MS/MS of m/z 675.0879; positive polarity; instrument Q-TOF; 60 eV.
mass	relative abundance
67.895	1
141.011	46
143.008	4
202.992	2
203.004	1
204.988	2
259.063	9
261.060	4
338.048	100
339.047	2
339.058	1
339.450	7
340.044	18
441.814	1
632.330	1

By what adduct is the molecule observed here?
[2M+H]+
Monoisotopic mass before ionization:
337.0400
Identify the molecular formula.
C13H12ClN5O2S
SMILES:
CS(=O)(=O)c1ccc(CNc2ncnc3nc[nH]c23)cc1Cl
